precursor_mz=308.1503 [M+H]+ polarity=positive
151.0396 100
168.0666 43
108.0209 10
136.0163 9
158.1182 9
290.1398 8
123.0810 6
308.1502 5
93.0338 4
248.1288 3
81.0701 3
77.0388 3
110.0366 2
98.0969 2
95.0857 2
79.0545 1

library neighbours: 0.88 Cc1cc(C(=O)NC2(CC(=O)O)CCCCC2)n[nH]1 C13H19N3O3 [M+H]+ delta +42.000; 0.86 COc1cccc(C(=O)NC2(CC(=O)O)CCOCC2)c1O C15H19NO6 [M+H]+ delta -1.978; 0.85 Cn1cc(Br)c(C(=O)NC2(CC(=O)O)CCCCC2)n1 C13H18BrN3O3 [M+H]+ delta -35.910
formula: C16H21NO5
fragments: 168.0666 C8H10NO3+; 151.0396 C8H7O3+; 108.0209 C6H4O2+
diagnostic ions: 77.0388 = phenyl
smiles: COc1cccc(C(=O)NC2(CC(=O)O)CCCCC2)c1O
instrument: Bruker timsTOF Pro 2
collision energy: stepped 20/40/60 eV
ccs: 169.1
